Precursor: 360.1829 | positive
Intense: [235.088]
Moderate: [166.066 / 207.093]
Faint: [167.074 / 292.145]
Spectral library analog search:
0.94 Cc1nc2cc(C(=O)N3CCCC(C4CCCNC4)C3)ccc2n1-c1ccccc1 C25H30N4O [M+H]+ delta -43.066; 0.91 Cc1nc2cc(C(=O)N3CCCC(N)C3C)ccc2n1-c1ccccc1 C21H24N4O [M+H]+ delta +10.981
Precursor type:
[M+H]+
Which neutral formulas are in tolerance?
C12H30ClN5O3S (-0.5 ppm), C21H21N5O (+2.8 ppm), C10H29N7O3S2 (-4.8 ppm), C12H29N3O7S (+8.4 ppm); 49 CHNOPSFCl formulas within 10 ppm
Give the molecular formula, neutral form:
C21H21N5O
Fragment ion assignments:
235.088 C15H11N2O+; 207.093 C14H11N2+
Report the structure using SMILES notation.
Cc1nc2cc(C(=O)NCCCn3cccn3)ccc2n1-c1ccccc1
MS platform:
Bruker timsTOF Pro 2
Which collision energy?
40 eV
CCS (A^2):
192.9
